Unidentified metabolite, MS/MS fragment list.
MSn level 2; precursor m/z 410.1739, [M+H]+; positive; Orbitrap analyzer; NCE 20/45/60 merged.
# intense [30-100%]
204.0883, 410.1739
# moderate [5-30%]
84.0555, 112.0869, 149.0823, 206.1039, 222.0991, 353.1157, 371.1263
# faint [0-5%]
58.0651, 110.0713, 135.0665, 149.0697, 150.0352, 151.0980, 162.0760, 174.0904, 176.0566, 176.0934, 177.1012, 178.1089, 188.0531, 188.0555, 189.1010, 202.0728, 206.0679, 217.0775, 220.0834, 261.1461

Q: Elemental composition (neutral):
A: C20H20FN7O2
Q: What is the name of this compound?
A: elzovantinib
Q: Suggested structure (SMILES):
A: CCN1Cc2c(ccc(F)c2C#N)OC(C)CNC(=O)c2c(N)nn3ccc1nc23
